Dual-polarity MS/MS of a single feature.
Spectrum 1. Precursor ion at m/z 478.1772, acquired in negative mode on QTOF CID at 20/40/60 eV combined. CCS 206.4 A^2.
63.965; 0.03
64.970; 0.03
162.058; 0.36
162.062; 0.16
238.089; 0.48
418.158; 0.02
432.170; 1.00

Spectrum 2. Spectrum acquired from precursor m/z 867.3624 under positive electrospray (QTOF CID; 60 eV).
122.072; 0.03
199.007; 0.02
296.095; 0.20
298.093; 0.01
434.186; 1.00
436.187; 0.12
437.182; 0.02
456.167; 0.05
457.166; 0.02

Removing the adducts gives 433.1790 from 478.1772 as [M+HCOO]-; 433.1776 from 867.3624 as [2M+H]+.
1. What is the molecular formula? C20H27N5O4S
2. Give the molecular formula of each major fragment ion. from the [M+HCOO]- precursor, 432.170 C20H26N5O4S-; 162.058 C6H12NO2S-; 64.970 HO2S-
3. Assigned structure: COc1ccc(S(=O)(=O)N2CCCCCC2)cc1C(=O)NCc1nnc2n1CCC2
